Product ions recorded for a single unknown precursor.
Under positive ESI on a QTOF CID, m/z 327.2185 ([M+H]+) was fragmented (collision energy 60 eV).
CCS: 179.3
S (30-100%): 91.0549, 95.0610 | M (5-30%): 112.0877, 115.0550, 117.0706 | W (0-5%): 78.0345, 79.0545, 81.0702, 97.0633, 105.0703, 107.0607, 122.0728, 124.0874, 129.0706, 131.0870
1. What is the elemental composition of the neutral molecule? C19H26N4O
2. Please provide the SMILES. Cc1n[nH]c(C)c1NC(=O)CNC1CCCC1Cc1ccccc1
